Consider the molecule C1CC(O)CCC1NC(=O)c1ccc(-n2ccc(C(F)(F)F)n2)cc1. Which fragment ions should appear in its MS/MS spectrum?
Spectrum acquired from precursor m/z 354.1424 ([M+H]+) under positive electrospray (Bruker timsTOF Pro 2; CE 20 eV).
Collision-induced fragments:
81.0702 | 3%; 239.0438 | 18%; 256.0701 | 92%; 336.1335 | 7%; 354.1432 | 100%
CCS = 191.1
